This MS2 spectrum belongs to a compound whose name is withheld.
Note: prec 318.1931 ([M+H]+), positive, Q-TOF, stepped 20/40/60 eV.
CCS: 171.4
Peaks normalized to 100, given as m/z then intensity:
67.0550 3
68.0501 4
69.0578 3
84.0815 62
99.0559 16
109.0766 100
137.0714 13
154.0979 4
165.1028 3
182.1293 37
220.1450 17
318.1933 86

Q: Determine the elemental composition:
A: C16H23N5O2
Q: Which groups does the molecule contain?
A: amide, pyrazole
Q: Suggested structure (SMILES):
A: Cc1n[nH]c(C)c1CC(=O)NC1CCCC1Oc1cnn(C)c1
Q: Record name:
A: 2-(3,5-dimethyl-1H-pyrazol-4-yl)-N-[(1S,2R)-2-[(1-methyl-1H-pyrazol-4-yl)oxy]cyclopentyl]acetamide
